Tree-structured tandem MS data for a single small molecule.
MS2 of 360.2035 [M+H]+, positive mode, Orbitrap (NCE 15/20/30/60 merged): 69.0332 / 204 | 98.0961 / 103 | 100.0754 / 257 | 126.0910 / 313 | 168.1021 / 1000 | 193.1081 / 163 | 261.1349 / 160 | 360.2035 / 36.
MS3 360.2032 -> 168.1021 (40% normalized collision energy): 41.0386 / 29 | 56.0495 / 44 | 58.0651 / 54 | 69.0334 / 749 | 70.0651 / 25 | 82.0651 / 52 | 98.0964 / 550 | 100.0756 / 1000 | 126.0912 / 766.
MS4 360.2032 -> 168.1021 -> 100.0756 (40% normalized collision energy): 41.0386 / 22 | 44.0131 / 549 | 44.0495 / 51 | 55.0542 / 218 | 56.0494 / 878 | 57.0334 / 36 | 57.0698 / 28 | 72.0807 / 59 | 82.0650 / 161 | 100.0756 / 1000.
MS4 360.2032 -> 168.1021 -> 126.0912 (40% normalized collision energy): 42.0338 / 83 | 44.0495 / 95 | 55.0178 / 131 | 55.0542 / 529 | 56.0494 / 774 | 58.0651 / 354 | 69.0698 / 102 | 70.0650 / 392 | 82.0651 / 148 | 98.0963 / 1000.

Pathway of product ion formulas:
C18H26N5O3+ -(C9H12N4O)-> C9H14NO2+ -(C4H4O)-> C5H10NO+
C18H26N5O3+ -(C9H12N4O)-> C9H14NO2+ -(C2H2O)-> C7H12NO+
Best-fit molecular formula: C18H25N5O3. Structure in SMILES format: Cc1cc2c(c(NC(=O)CC(C)N3CCCCC3=O)nn2C)c(=O)n1C.
